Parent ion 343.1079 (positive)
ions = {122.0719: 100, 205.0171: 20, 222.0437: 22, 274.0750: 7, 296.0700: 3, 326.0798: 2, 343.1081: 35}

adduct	[M+H]+
neutral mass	342.0996
formula	C16H15ClN6O
fragments	274.0750 C14H13ClN3O+, 222.0437 C10H9ClN3O+, 205.0171 C10H6ClN2O+, 122.0719 C6H8N3+
groups	amide; benzene ring; pyrazole; aryl chloride
smiles	c1(-c2cc(C(=O)NC3(c4nnc[nH]4)CCC3)n[nH]2)ccccc1Cl
instrument	Bruker timsTOF Pro 2
collision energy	20 eV
ccs	184.1
